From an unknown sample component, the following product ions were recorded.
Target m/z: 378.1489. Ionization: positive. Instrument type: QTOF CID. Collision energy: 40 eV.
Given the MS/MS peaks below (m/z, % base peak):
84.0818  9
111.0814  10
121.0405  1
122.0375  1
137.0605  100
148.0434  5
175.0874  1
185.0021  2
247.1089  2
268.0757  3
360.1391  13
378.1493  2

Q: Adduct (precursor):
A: [M+H]+
Q: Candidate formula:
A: C18H23N3O4S
Q: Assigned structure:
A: CCc1cc(C)c(C(=O)Nc2ccc(S(=O)(=O)N3CCCCC3)cn2)o1
